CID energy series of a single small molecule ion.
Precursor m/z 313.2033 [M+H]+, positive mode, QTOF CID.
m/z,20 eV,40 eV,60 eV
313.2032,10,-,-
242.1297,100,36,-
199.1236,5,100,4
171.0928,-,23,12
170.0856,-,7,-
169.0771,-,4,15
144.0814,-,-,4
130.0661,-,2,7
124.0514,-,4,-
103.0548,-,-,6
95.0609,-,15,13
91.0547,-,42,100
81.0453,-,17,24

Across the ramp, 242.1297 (C14H16N3O+) is the base peak at the low end and 91.0547 (C7H7+) at the high end.
Fragments: 242.1297 C14H16N3O+, 199.1236 C13H15N2+, 95.0609 C5H7N2+, 91.0547 C7H7+, 81.0453 C4H5N2+
Formula: C18H24N4O
Smiles: CN(C(=O)NCc1nccn1CCCc1ccccc1)C1CC1
Name: 3-cyclopropyl-3-methyl-1-{[1-(3-phenylpropyl)-1H-imidazol-2-yl]methyl}urea
